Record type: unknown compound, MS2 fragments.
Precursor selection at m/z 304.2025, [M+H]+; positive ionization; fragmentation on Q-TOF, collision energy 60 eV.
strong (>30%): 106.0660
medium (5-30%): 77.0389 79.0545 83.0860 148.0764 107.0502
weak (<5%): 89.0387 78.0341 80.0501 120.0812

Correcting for [M+H]+, the parent compound comes out at 304.2025 - 1.0073 = 303.1952 Da.
Formula: C17H25N3O2, +1.8 ppm, RDBE 7 (one of 10 candidates at 10 ppm).
The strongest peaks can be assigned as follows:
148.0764 C9H10NO+, loss of C8H16N2O
107.0502 C7H7O+, loss of C10H19N3O
106.0660 C7H8N+, loss of C10H18N2O2
83.0860 C6H11+, loss of C11H15N3O2
79.0545 C6H7+, loss of C11H19N3O2
77.0389 C6H5+, loss of C11H21N3O2; phenyl
Interpreted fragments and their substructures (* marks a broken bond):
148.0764 *Cc1cccc(NC(C)=O)c1
83.0860 *CC1CCCC1
79.0545 *c1cccc(*)c1
77.0389 *c1cccc(*)c1
This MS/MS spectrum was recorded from CC(=O)Nc1cccc(CNC(=O)N(C)CC2CCCC2)c1, which has the formula C17H25N3O2.
